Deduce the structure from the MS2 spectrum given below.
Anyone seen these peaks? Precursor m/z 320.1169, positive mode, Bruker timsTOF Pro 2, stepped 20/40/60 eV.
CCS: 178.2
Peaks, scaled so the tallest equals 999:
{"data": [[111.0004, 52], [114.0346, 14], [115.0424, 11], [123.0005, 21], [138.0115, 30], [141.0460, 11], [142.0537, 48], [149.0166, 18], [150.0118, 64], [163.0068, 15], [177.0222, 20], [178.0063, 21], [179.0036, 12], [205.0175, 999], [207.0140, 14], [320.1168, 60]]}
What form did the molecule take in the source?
[M+H]+
What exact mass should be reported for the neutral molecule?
319.1088
Deduce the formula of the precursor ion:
C16H19ClN3O2+
MS2 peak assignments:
205.0175 C10H6ClN2O+; 111.0004 C6H4Cl+
Label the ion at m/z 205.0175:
C10H6ClN2O+
Neutral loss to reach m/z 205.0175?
C6H13NO
Give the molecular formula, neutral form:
C16H18ClN3O2
RDB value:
9
What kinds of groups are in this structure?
amide; benzene ring; pyrazole; aryl chloride
Elucidated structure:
CC1CCOCCN1C(=O)c1cnn(-c2cccc(Cl)c2)c1
